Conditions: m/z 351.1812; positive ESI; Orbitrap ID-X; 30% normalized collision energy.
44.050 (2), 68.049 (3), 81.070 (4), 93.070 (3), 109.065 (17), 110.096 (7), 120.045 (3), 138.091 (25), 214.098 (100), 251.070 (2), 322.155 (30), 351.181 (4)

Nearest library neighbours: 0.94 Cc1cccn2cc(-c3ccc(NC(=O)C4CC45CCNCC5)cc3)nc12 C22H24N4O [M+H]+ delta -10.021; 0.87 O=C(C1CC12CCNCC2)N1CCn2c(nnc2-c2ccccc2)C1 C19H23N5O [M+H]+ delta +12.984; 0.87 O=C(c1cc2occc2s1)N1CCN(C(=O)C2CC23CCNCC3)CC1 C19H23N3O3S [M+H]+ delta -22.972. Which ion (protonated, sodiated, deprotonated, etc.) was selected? [M+H]+. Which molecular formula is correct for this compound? C20H22N4O2. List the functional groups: amide; secondary amine; benzene ring; pyridine; piperidine. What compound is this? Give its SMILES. O=C(Nc1cccnc1)c1ccc(NC(=O)C2CC23CCNCC3)cc1.
